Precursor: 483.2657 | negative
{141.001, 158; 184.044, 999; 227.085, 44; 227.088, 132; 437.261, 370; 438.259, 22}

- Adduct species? [M+HCOO]-
- Elemental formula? C22H38N4O3S
- Index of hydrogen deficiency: 6
- Translate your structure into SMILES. CC1CC(C)CN(C(C)(C)CNC(=O)NC(C)c2ccc(S(=O)(=O)N(C)C)cc2)C1
- MS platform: Bruker timsTOF Pro 2
- Energy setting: 40 eV
- Collision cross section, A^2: 217.3
